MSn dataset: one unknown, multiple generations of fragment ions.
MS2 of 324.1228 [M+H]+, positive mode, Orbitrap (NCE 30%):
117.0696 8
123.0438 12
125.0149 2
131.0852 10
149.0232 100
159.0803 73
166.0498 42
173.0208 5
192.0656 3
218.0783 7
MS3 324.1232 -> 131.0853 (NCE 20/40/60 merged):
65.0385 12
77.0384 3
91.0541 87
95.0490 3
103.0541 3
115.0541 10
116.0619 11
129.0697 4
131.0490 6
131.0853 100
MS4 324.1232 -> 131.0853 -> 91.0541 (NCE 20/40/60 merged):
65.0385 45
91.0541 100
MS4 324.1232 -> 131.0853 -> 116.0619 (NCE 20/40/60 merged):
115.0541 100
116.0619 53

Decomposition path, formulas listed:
C19H18NO4+ -(C9H7NO4)-> C10H11+ -(C3H4)-> C7H7+
C19H18NO4+ -(C9H7NO4)-> C10H11+ -(CH3)-> C9H8+
Formula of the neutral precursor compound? C19H17NO4
What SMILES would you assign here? CC(Cc1cc2ccccc2o1)NC(=O)c1ccc2c(c1)OCO2
